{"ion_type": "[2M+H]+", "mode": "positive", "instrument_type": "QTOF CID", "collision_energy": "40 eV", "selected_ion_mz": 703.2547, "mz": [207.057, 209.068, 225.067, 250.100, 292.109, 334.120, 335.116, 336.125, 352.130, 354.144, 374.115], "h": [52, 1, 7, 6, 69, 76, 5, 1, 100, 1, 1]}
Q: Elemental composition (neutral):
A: C16H18FN3O5
Q: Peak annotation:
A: 352.130 C16H19FN3O5+; 225.067 C10H10FN2O3+
Q: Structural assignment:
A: O=C(O)CC1COCCN1C(=O)c1cc(N2CCNC2=O)ccc1F
Q: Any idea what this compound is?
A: 2-{4-[2-fluoro-5-(2-oxoimidazolidin-1-yl)benzoyl]morpholin-3-yl}acetic acid
